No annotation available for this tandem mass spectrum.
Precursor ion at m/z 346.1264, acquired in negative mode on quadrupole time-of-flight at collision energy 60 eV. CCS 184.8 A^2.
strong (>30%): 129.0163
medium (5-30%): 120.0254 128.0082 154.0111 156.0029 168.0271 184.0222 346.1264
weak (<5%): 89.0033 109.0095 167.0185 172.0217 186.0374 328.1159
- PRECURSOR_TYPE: [M-H]-
- Elemental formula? C19H19F2NO3
- How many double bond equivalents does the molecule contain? 10
- What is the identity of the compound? 3,5-difluoro-4-hydroxy-N-({8-hydroxypentacyclo[5.4.0.0^{2,6}.0^{3,10}.0^{5,9}]undecan-8-yl}methyl)benzamide
- Connectivity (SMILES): Fc1cc(C(=O)NCC2(O)C3C4CC5C6C4CC3C6C52)cc(F)c1O
